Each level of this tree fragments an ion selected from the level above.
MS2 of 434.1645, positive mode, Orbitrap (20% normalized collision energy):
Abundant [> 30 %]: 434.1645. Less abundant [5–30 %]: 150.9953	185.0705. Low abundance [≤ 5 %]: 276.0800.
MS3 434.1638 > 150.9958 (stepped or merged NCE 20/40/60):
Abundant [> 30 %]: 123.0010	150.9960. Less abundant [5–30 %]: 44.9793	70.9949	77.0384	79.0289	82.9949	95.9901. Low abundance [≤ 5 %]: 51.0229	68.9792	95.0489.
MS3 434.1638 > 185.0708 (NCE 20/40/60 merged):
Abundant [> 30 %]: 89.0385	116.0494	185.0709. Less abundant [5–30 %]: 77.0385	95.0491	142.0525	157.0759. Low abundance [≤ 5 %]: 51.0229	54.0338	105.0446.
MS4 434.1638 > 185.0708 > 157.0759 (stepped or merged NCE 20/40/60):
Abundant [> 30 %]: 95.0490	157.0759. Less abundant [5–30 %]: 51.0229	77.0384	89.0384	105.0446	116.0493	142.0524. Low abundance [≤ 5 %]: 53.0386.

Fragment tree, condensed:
C23H24N5O2S+ -(C17H21N3O)-> C6H3N2OS+
C23H24N5O2S+ -(C12H15N3OS)-> C11H9N2O+ -(CO)-> C10H9N2+
Ionization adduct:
[M+H]+
State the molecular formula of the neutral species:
C23H23N5O2S
Proposed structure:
Cn1nc(-c2ccccc2)cc1C(=O)N1CCCC(Cc2nc(-c3ccsc3)no2)C1
